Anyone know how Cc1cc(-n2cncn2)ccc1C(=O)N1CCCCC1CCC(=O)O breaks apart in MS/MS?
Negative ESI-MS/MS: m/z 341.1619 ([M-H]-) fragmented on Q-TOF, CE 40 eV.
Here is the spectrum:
130.054 (3), 131.062 (20), 132.060 (4), 156.103 (2, C8H14NO2-), 158.072 (100, C9H8N3-), 297.173 (9, C17H21N4O-)
Ion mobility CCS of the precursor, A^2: 189.9
